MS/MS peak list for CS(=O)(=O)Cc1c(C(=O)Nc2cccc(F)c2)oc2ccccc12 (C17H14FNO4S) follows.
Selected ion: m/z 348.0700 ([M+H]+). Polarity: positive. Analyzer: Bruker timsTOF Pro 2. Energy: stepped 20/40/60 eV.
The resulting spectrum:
(95.0295) 13
(103.0546) 6
(122.0404) 14
(131.0494) 13
(147.0442) 9
(150.0355) 100
(175.0404) 17
(222.0718) 9
(237.0222) 17
(240.0822) 14
(268.0774) 92
(348.0705) 6
CCS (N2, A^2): 178.8
